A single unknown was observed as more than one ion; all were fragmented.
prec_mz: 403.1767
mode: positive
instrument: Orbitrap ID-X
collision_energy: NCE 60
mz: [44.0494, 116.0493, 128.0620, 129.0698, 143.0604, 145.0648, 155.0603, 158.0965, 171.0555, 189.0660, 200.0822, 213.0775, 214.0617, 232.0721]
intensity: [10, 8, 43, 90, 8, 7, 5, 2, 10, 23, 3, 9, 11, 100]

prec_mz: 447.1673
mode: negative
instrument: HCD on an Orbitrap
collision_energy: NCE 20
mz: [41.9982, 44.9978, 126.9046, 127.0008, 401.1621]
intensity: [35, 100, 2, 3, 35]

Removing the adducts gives 402.1694 from 403.1767 as [M+H]+; 402.1691 from 447.1673 as [M+HCOO]-.
Formula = C23H22N4O3
Fragments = from the [M+HCOO]- precursor, 401.1621 C23H21N4O3-, 41.9982 CNO-
Smiles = NC(=O)c1cc(C(=O)N2CCOC3(CCc4ccccc43)C2)nn1-c1ccccc1
